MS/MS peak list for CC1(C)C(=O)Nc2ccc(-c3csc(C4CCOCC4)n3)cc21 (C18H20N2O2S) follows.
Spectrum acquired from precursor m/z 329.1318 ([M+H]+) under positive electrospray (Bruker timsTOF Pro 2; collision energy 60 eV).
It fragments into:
170.0606	0.413
202.0326	0.444
255.0593	0.442 "C14H11N2OS+"
256.0666	0.352 "C14H12N2OS+"
267.0959	0.629 "C16H15N2S+"
269.0749	0.530 "C15H13N2OS+"
283.0905	0.492 "C16H15N2OS+"
295.0906	1.000 "C17H15N2OS+"
CCS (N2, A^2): 182.9
